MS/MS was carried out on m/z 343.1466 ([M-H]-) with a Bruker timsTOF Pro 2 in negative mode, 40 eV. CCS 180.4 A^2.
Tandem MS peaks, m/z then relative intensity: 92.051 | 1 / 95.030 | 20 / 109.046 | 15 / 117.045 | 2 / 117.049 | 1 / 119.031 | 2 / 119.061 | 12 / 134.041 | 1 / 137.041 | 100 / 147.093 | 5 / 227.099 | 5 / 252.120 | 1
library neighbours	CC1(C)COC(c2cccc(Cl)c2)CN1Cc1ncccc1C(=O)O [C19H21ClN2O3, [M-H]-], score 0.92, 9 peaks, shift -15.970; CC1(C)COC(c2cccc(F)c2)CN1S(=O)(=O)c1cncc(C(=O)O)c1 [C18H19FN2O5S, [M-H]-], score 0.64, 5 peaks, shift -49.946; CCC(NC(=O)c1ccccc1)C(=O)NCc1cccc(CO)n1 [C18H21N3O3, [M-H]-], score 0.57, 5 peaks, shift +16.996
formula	C19H21FN2O3
fragments	227.099 C14H12FN2-; 147.093 C9H11N2-; 137.041 C8H6FO-; 119.061 C7H7N2-; 109.046 C7H6F-; 95.030 C6H4F-
groups	carboxylic acid; tertiary amine; benzene ring; pyridine; morpholine; aryl fluoride
smiles	CC1(C)COC(c2cccc(F)c2)CN1Cc1ncccc1C(=O)O
name	2-{[2-(3-fluorophenyl)-5,5-dimethylmorpholin-4-yl]methyl}pyridine-3-carboxylic acid
